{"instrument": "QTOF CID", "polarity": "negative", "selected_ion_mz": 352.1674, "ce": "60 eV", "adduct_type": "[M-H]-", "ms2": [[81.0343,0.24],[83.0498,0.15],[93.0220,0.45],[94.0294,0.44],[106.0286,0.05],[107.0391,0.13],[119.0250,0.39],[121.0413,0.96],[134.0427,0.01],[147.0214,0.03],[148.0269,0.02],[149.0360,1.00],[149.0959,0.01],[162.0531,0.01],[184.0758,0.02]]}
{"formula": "C20H23N3O3", "groups": "amide; lactam; benzene ring; pyridine", "smiles": "CN1C(=O)CCCC1C(=O)NCc1ccnc(OCc2ccccc2)c1"}
